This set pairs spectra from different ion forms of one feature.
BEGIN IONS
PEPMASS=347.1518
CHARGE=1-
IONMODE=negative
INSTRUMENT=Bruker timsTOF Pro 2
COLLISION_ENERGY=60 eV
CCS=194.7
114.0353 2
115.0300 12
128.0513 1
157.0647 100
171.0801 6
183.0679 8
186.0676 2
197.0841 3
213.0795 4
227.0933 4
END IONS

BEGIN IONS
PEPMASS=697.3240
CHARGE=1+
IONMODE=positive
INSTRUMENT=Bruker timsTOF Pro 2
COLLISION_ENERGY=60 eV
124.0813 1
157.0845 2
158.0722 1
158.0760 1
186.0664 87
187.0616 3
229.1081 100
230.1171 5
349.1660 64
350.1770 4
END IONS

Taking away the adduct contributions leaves 348.1591 from 347.1518 as [M-H]-, 348.1584 from 697.3240 as [2M+H]+.
{"formula": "C20H20N4O2", "fragments": "from the [M-H]- precursor, 227.0933 C12H11N4O-, 213.0795 C11H9N4O-, 183.0679 C10H7N4-, 157.0647 C11H9O-", "smiles": "Cc1nnc(-c2ccc(C(=O)N3CCOCC3c3ccccc3)cc2)[nH]1", "name": "4-[4-(5-methyl-4H-1,2,4-triazol-3-yl)benzoyl]-3-phenylmorpholine"}
